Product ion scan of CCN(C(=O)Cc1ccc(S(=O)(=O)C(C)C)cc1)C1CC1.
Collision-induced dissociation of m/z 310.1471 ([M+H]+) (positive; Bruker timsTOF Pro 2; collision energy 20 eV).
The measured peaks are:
ABUNDANT, over 30%: [86.0970 [C5H12N+] 310.1477 [C16H24NO3S+]]
LESS ABUNDANT, 5 to 30%: [107.0496 [C7H7O+] 268.1007 [C13H18NO3S+]]
LOW ABUNDANCE, up to 5%: [197.0638 [C10H13O2S+]]
Collision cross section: 179.4
